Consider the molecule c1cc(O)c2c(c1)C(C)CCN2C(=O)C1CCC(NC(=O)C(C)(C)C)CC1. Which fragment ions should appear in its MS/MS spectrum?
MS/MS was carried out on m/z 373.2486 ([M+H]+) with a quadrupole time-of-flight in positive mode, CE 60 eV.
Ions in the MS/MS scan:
Major (above 30% of base peak): 79.055 [C6H7+], 81.071 [C6H9+], 122.061 [C7H8NO+], 136.076 [C8H10NO+], 144.045 [C9H6NO+], 148.076 [C9H10NO+], 162.055 [C9H8NO2+], 164.107 [C10H14NO+]. Moderate (5-30%): 77.039 [C6H5+], 91.055 [C7H7+], 102.092 [C5H12NO+], 116.050 [C8H6N+], 134.060 [C8H8NO+], 145.065 [C10H9O+], 162.092 [C10H12NO+], 190.087 [C11H12NO2+].
